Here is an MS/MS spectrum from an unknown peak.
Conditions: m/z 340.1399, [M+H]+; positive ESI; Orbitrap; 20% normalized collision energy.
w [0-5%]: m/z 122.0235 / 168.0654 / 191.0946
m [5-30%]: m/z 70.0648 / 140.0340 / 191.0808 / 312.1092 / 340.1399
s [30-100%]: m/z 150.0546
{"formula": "C17H17N5O3", "smiles": "CCOc1ncccc1C(=O)N1CCC(Oc2nccnc2C#N)C1"}
